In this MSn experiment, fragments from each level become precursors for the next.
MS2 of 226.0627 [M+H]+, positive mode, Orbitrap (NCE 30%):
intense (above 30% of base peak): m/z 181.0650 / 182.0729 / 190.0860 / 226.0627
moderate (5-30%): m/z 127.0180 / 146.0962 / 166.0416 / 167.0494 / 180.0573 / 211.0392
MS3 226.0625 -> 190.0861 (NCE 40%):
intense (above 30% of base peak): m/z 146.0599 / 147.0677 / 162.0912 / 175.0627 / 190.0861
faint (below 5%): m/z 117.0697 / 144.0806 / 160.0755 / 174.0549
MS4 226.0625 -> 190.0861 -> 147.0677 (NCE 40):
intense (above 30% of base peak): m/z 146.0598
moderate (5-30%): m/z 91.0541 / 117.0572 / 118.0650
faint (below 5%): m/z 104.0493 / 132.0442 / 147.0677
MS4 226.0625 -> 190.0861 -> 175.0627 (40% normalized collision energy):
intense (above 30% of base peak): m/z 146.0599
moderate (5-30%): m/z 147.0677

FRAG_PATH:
C11H13ClNO2+ -(ClH)-> C11H12NO2+ -(C2H3O)-> C9H9NO+
C11H13ClNO2+ -(ClH)-> C11H12NO2+ -(CH3)-> C10H9NO2+
1. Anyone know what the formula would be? C11H12ClNO2
2. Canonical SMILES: CC1(C)C(C(=O)O)C1c1ccncc1Cl
